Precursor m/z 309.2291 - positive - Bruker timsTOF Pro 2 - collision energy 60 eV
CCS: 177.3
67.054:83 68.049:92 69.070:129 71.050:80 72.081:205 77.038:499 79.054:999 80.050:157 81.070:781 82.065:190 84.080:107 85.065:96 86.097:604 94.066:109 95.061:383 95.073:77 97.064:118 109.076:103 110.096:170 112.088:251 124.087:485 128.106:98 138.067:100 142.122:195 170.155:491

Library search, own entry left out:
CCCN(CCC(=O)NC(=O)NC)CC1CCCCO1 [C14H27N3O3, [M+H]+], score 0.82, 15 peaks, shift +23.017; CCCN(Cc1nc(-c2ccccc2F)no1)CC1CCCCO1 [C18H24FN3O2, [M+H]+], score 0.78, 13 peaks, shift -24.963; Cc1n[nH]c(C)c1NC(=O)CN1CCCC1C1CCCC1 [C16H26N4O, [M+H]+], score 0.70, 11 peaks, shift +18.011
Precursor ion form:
[M+H]+
Formula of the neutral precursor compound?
C16H28N4O2
Which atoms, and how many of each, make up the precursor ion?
C16H29N4O2+
Substructures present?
amide, tertiary amine, pyrazole
Give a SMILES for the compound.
CCCN(CC(=O)Nc1c(C)n[nH]c1C)CC1CCCCO1
